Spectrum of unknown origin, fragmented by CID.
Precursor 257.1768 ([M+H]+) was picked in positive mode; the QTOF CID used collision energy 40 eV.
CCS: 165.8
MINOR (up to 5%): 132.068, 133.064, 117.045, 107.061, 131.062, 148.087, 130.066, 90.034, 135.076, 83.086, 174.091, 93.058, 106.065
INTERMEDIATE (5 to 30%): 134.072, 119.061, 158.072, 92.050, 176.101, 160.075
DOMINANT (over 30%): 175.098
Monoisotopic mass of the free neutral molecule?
256.1688
Exercise: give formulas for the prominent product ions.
175.098 C9H11N4+; 160.075 C8H8N4+; 158.072 C9H8N3+; 130.066 C9H8N+; 92.050 C6H6N+
Which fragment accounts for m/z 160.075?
C8H8N4+
Write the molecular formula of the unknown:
C15H20N4
Substructure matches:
aniline nitrogen, benzene ring
In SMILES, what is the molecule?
CC(Nc1cccc(-c2ncn(C)n2)c1)C1CCC1
